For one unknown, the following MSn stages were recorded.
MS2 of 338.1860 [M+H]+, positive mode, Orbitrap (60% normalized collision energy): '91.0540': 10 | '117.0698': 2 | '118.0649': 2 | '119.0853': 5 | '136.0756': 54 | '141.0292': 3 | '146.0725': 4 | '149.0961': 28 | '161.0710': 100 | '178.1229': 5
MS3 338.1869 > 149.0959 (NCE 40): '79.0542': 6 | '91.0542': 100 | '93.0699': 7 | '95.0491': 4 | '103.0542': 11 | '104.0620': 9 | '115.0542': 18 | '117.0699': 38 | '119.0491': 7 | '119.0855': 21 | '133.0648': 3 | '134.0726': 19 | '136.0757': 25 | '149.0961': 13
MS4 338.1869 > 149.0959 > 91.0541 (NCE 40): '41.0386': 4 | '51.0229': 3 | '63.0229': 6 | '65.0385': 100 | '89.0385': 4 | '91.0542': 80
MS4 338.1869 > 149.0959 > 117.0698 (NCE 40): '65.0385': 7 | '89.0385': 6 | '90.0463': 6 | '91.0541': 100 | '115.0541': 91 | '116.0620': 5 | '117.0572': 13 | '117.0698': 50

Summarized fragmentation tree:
C20H24N3O2+ -(C10H11N3O)-> C10H13O+ -(C3H6O)-> C7H7+
C20H24N3O2+ -(C10H11N3O)-> C10H13O+ -(CH4O)-> C9H9+
1. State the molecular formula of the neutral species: C20H23N3O2
2. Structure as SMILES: O(C)c1ccc2c(c1)CCN(C(=O)Nc1ccc3c(n1)CCC3)CC2
